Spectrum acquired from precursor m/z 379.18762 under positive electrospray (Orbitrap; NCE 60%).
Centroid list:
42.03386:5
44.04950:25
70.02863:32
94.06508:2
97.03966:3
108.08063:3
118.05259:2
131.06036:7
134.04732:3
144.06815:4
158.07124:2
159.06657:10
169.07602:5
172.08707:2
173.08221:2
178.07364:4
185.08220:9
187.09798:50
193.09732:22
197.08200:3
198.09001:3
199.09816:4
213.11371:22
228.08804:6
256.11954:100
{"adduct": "[M+H]+", "formula": "C20H22N6O2", "smiles": "COc1ccccc1NC(=O)NCCn1nc(-c2cnccn2)cc1C1CC1"}
